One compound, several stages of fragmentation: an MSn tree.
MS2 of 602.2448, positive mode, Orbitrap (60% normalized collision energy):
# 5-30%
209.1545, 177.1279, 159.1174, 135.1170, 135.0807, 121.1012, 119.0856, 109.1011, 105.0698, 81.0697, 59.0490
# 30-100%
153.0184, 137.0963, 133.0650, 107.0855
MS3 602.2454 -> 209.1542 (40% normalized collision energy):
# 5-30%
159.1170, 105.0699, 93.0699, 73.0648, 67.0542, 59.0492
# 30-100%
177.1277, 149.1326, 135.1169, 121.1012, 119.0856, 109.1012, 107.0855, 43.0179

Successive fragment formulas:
C27H40NO14+ -(C14H19NO12)-> C13H21O2+
What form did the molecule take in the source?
[M+NH4]+
Molecular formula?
C27H36O14
To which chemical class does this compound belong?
Benzene and substituted derivatives / Benzoic acids and derivatives
Annotation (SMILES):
c1(O)c(O)cc(C(=O)OCC2OC(OC3(O)C(=CC(C)(C)O)C(=O)C(C)(C)C(=O)C3(C)C)C(O)C(O)C2O)cc1O
